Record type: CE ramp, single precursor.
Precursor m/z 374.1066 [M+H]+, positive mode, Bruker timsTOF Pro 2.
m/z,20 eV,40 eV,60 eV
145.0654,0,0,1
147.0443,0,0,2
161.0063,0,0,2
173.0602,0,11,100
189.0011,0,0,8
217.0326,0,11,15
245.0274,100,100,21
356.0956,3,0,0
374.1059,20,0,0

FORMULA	C19H19NO5S
SMILES	O=C(O)C1CCCN(C(=O)c2ccc(-c3ccc4c(c3)OCCO4)s2)C1
NAME	1-[5-(2,3-dihydro-1,4-benzodioxin-6-yl)thiophene-2-carbonyl]piperidine-3-carboxylic acid
